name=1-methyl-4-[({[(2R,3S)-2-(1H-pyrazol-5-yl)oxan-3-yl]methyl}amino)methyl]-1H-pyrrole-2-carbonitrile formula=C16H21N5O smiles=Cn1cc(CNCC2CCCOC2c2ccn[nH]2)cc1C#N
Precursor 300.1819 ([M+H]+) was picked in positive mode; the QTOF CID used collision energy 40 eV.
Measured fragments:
135.093(8) [C8H11N2+] 119.061(100) [C7H7N2+] 107.061(2) [C6H7N2+] 92.050(5) [C6H6N+] 81.045(3) [C4H5N2+]
